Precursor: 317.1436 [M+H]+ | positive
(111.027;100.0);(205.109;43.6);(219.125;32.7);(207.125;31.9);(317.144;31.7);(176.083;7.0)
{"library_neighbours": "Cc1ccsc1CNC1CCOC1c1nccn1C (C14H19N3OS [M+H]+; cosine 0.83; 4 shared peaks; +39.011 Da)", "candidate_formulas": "C16H20N4OS (+1.7 ppm), C15H22ClFN2O2 (+3.0 ppm), C9H21FN4O7 (-9.8 ppm); 43 CHNOPSFCl formulas within 10 ppm", "formula": "C16H20N4OS", "fragments": "219.125 C11H15N4O+; 205.109 C10H13N4O+; 111.027 C6H7S+", "smiles": "Cc1ccsc1CN(C)Cc1nc(N)c2c(C)c(C)oc2n1", "instrument": "Bruker timsTOF Pro 2", "collision_energy": "20 eV", "ccs": "175.6"}
